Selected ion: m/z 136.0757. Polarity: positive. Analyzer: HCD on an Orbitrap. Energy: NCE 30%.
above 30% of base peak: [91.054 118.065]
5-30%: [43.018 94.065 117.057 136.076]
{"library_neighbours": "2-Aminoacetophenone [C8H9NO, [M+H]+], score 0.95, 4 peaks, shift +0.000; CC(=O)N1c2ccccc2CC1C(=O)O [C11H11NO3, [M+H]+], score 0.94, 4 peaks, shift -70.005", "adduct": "[M+H]+", "formula": "C8H9NO", "precursor_ion": "C8H10NO+", "fragments": "118.065 C8H8N+, 117.057 C8H7N+, 94.065 C6H8N+, 91.054 C7H7+, 43.018 C2H3O+", "rdbe": "5", "class": "Carbonyl compounds", "name": "2'-Aminoacetophenone", "smiles": "Nc1ccccc1C(C)=O", "reported_from": "Vitis vinifera, Castanopsis cuspidata"}
